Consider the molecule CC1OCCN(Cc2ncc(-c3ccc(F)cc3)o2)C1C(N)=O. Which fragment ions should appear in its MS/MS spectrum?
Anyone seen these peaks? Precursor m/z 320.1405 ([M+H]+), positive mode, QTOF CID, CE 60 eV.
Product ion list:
mz;RelativeIntensity
75.024;4
84.045;3
91.055;2
95.030;12
99.069;3
100.077;15
101.039;43
112.077;5
121.046;100
123.026;33
129.046;5
Collision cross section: 174.4
